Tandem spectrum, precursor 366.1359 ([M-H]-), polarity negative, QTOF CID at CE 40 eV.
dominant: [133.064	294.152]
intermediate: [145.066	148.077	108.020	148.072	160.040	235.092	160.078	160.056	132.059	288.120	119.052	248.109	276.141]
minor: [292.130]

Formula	C21H21NO5
Groups	carboxylic acid; amide; benzene ring; pyrrolidine
Smiles	OC(=O)c1ccc(CCC(=O)N2CCCC2c2ccc3c(c2)OCO3)cc1
Name	4-{3-[2-(1,3-dioxaindan-5-yl)pyrrolidin-1-yl]-3-oxopropyl}benzoic acid
